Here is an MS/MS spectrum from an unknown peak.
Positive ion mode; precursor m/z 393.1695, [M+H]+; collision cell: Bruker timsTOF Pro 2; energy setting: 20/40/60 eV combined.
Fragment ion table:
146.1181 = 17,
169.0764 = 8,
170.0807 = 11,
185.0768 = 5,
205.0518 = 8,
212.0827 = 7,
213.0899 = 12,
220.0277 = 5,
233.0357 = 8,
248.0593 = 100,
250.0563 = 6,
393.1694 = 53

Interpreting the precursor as [M+H]+ gives M = 393.1695 - 1.0073, i.e. 392.1622 Da.
formula_candidates=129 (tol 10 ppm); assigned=C19H25ClN4O3; error=+1.8 ppm; rdbe=9
The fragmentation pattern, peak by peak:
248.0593 C12H11ClN3O+, loss of C7H15NO2
220.0277 C10H7ClN3O+, loss of C9H19NO2
212.0827 C12H10N3O+, loss of C7H16ClNO2
205.0518 C11H10ClN2+, loss of C8H16N2O3
170.0807 C8H12NO3+, loss of C11H14ClN3
169.0764 C11H9N2+, loss of C8H17ClN2O3
146.1181 C7H16NO2+, loss of C12H10ClN3O
Solution: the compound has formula C19H25ClN4O3 and SMILES CCOCC1CN(C(=O)Nc2cnn(-c3ccc(Cl)cc3)c2CC)CCO1.
